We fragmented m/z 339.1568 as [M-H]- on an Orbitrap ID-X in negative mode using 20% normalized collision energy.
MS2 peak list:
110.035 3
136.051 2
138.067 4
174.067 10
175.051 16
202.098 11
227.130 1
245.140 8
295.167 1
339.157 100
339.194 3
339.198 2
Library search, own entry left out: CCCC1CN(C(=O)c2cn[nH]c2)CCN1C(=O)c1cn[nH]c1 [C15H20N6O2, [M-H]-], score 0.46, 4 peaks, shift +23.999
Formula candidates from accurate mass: C17H20N6O2 (-2.1 ppm), C10H25FN8S2 (+3.9 ppm), C18H29O2PS (+4.4 ppm), C12H23F3N6S (-4.8 ppm); 26 CHNOPSFCl formulas within 5 ppm
Determine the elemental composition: C17H20N6O2
Which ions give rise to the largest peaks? 245.140 C13H17N4O-; 202.098 C11H12N3O-; 174.067 C9H8N3O-; 138.067 C6H8N3O-
Unsaturation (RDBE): 11
Enter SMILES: CCN(CCNC(=O)c1ccn[nH]1)C(=O)c1cc(C)cc2cn[nH]c12
